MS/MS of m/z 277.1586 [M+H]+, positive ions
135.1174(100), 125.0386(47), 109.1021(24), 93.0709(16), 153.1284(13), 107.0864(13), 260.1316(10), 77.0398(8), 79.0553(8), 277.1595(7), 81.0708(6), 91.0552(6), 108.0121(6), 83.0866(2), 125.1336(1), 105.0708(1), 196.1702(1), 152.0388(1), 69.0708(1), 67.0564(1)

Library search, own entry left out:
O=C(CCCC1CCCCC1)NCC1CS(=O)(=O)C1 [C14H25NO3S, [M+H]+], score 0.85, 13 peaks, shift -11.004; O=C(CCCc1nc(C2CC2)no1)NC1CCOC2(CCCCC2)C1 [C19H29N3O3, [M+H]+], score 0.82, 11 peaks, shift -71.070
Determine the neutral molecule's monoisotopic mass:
276.1508
MolecularFormula:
C12H24N2O3S
Candidate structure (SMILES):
CC(CC(=O)NCCS(N)(=O)=O)C1CCCCC1
Instrument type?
Bruker timsTOF Pro 2
CE:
stepped 20/40/60 eV
CCS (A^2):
246.4
